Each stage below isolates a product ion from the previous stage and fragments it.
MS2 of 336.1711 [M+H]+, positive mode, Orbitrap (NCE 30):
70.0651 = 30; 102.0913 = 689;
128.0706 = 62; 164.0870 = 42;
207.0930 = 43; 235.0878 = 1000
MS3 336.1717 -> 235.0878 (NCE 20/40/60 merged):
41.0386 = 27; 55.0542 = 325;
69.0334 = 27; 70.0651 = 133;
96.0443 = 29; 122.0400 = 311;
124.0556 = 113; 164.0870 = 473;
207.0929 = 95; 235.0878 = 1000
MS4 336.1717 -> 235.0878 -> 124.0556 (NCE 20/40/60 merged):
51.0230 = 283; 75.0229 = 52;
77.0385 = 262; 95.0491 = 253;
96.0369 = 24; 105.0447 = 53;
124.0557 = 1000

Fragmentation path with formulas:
C17H23FN3O3+ -(C5H11NO)-> C12H12FN2O2+ -(C5H5NO2)-> C7H7FN+
1. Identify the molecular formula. C17H22FN3O3
2. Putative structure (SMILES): O=C(NC1CCCN(c2ccccc2F)C1=O)N1CCCOCC1
